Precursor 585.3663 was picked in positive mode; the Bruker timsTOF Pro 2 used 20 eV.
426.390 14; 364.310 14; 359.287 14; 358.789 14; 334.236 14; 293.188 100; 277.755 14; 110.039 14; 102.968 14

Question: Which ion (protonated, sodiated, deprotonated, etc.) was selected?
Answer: [2M+H]+
Question: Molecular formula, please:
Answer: C16H24N2O3
Question: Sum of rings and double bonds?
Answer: 6
Question: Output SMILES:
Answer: COc1ccccc1CCN(C)C(=O)C1CC(OC)CN1
Question: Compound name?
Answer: (2S,4S)-4-methoxy-N-[2-(2-methoxyphenyl)ethyl]-N-methylpyrrolidine-2-carboxamide
